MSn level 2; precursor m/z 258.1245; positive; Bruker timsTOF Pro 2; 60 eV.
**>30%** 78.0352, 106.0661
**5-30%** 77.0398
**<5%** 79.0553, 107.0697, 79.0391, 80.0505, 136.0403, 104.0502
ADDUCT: [M+H]+
NEUTRAL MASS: 257.1164
FORMULA: C14H15N3O2
SMILES: CC(NC(=O)c1cc(C2CC2)on1)c1ccccn1
NAME: 5-cyclopropyl-N-[1-(pyridin-2-yl)ethyl]-1,2-oxazole-3-carboxamide
